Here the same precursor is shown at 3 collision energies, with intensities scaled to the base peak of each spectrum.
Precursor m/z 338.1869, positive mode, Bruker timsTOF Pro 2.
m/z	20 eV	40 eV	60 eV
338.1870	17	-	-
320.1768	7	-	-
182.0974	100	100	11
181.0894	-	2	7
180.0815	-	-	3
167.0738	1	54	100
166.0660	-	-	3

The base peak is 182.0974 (C13H12N+) when the collision energy is low and 167.0738 (C12H9N+) when it is high.
Ionized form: [M+H]+
What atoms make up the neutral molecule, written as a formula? C20H23N3O2
Any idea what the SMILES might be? Cc1ccc(C(NC(=O)C2CCCCC(=O)N2)c2ccccn2)cc1
